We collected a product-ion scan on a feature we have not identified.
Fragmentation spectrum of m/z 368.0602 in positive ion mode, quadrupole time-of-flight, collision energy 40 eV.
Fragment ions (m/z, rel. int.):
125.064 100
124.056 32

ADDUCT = [M+H]+
PRECURSOR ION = C16H15FNO6S+
FORMULA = C16H14FNO6S
SMILES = c12c(cc(S(=O)(=O)N(C)c3ccc(F)cc3)cc1C(=O)O)OCCO2
